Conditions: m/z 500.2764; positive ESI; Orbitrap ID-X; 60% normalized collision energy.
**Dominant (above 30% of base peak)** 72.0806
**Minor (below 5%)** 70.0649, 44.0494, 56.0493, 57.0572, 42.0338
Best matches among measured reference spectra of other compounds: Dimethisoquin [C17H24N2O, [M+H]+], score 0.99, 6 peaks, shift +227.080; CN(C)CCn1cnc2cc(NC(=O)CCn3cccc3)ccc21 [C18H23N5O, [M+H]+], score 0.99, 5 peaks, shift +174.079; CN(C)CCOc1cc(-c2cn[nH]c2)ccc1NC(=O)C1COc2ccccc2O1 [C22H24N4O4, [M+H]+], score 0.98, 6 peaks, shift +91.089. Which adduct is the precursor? [M+H]+. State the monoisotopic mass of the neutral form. 499.2696. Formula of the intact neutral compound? C28H33N7O2. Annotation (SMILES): C=CC(=O)Nc1cc(Nc2nccc(-c3cn(C)c4ccccc34)n2)c(OC)cc1N(C)CCN(C)C. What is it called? osimertinib.
